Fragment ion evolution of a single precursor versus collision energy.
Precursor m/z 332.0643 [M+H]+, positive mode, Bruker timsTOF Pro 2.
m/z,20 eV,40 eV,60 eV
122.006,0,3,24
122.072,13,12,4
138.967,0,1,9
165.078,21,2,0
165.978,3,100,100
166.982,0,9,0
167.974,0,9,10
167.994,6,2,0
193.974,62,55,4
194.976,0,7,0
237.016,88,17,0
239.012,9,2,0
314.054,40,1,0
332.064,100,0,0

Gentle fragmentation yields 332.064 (C14H14N5OS2+) as the main ion, while stronger fragmentation makes 165.978 (C7H4NS2+) the main ion.
Fragments	314.054 C14H12N5S2+; 237.016 C10H9N2OS2+; 193.974 C8H4NOS2+; 165.978 C7H4NS2+; 165.078 C7H9N4O+; 122.072 C6H8N3+
Formula	C14H13N5OS2
Smiles	O=C(NCCNc1ncccn1)c1cnc(-c2cccs2)s1
